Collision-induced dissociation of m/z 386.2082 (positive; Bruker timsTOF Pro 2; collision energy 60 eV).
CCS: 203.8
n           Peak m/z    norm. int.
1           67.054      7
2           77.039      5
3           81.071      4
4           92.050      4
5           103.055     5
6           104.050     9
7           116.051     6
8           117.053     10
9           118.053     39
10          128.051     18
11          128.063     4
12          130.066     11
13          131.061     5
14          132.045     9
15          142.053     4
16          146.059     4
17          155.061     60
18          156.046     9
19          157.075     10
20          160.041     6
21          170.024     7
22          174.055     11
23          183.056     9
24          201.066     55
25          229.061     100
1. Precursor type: [M+H]+
2. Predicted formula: C21H27N3O4
3. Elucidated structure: COCCC1(CNC(=O)c2ccc(-n3ncc(C(=O)O)c3C)cc2)CCCC1
